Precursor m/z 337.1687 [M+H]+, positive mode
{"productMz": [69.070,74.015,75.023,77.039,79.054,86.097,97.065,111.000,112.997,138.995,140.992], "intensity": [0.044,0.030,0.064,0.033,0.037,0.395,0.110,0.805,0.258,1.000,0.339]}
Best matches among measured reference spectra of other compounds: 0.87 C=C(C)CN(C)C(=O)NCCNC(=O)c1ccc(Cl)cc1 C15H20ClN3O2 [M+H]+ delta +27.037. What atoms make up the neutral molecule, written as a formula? C18H25ClN2O2. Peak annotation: 138.995 C7H4ClO+; 111.000 C6H4Cl+; 97.065 C6H9O+; 86.097 C5H12N+; 79.054 C6H7+; 77.039 C6H5+; 75.023 C6H3+; 69.070 C5H9+. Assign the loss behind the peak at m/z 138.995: C11H22N2O. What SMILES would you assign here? O=C(NCC1(N2CCCCC2)CCOCC1)c1ccc(Cl)cc1. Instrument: Bruker timsTOF Pro 2. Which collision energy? 60 eV. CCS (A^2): 181.4.
